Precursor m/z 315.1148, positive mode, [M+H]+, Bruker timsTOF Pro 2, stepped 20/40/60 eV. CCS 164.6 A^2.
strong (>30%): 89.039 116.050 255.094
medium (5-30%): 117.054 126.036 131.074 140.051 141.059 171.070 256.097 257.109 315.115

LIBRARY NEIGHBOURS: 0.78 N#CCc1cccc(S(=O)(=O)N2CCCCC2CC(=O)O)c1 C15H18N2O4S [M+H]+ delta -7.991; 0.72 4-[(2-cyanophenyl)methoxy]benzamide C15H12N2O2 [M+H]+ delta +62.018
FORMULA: C17H15FN2O3
FRAGMENTS: 255.094 C15H12FN2O+; 171.070 C8H10FNO2+; 89.039 C7H5+
GROUPS: amide; methoxy; nitrile; benzene ring; aryl fluoride
SMILES: COCC(=O)Nc1ccc(OCc2cccc(C#N)c2)c(F)c1
